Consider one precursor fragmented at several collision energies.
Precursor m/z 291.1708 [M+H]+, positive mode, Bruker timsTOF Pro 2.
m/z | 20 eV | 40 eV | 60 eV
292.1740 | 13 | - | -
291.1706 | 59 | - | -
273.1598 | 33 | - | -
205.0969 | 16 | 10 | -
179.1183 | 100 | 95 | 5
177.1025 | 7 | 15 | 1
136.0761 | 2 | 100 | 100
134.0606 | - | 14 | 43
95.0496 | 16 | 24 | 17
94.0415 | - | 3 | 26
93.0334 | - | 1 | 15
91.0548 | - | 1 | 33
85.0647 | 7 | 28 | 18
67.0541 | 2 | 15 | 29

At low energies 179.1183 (C10H15N2O+) dominates the spectrum; 136.0761 (C8H10NO+) does so at high energies.
{"formula": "C16H22N2O3", "smiles": "O=C(N1CCN(c2cccc(O)c2)CC1)C1(O)CCCC1"}
